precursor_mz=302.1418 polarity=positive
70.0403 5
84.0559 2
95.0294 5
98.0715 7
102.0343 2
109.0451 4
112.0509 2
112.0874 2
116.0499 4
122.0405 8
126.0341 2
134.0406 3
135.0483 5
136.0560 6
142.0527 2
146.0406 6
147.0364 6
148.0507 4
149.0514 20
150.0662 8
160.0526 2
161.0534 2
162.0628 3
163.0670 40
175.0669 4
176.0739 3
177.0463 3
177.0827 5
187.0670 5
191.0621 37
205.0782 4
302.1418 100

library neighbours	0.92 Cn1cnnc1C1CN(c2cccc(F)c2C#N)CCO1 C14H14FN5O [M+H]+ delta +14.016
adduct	[M+H]+
formula	C15H16FN5O
fragments	191.0621 C10H8FN2O+; 163.0670 C9H8FN2+; 150.0662 C7H8N3O+; 149.0514 C8H6FN2+; 122.0405 C7H5FN+
groups	aniline nitrogen; nitrile; benzene ring; morpholine; aryl fluoride
smiles	c1nnc(C2CN(c3cccc(F)c3C#N)CCO2)n1CC
instrument	Bruker timsTOF Pro 2
collision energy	stepped 20/40/60 eV
ccs	162.9
